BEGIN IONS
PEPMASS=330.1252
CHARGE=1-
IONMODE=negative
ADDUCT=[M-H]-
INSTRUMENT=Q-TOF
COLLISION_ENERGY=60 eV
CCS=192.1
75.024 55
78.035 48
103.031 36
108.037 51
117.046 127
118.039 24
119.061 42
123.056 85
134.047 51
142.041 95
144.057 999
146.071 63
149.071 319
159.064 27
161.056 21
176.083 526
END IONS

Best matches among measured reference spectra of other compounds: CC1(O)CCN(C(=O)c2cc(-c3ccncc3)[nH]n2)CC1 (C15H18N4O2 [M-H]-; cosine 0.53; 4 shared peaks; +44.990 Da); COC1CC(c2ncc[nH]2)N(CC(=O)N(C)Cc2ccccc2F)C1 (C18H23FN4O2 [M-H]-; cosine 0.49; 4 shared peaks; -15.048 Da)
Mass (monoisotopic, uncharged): 331.1332
Formula: C17H18FN3O3
Major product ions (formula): 176.083 C9H10N3O-; 149.071 C8H9N2O-; 144.057 C8H6N3-; 142.041 C8H4N3-; 117.046 C7H5N2-
Predicted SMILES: COCc1ncc2c(n1)CCN(Cc1ccc(C(=O)O)cc1F)C2
